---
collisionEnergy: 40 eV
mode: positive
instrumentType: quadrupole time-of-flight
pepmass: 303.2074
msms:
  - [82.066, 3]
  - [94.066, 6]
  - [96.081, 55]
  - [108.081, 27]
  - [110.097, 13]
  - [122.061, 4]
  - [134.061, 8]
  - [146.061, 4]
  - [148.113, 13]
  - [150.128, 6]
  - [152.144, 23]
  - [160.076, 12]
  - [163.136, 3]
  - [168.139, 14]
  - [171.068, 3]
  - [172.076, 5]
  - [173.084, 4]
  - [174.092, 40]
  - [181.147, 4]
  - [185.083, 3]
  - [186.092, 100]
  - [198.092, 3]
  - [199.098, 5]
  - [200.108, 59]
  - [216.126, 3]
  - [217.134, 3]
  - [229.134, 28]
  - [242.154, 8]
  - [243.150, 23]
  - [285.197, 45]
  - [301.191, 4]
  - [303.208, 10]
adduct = [M+H]+
formula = C18H26N2O2
smiles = Cc1cccc2nc(C3CCN(CC(O)C(C)C)CC3)oc12
name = 3-methyl-1-[4-(7-methyl-1,3-benzoxazol-2-yl)piperidin-1-yl]butan-2-ol
